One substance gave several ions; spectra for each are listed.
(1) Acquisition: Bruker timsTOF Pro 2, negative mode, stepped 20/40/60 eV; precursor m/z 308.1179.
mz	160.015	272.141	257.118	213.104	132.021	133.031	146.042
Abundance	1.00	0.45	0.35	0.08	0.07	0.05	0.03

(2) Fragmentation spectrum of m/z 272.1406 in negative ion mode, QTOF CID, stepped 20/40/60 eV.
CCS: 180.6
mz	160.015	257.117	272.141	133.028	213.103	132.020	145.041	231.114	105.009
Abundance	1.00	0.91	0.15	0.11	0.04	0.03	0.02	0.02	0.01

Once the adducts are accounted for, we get 273.1485 from 308.1179 as [M+Cl]-; 273.1479 from 272.1406 as [M-H]-.
Formula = C15H19N3O2
Fragments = from the [M-H]- precursor, 257.117 C14H15N3O2-, 160.015 C7H2N3O2-, 132.020 C6H2N3O-
Smiles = Cc1noc2ncc(NC(=O)CCC3CCCC3)cc12
Name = 3-cyclopentyl-N-{3-methyl-[1,2]oxazolo[5,4-b]pyridin-5-yl}propanamide
